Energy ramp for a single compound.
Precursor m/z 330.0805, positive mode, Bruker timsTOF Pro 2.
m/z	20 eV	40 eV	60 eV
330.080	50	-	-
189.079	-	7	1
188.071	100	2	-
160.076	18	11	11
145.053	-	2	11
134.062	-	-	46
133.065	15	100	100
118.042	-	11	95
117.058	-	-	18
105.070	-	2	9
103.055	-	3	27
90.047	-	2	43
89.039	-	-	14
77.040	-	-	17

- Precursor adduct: [M+H]+
- Top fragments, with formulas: 188.071 C11H10NO2+; 160.076 C10H10NO+; 145.053 C9H7NO+; 117.058 C8H7N+; 90.047 C7H6+; 89.039 C7H5+; 77.040 C6H5+
- what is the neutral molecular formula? C17H15NO4S
- Structure, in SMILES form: COc1ccc(-c2nc(CS(=O)(=O)c3ccccc3)co2)cc1
- Best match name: 4-[(benzenesulfonyl)methyl]-2-(4-methoxyphenyl)-1,3-oxazole
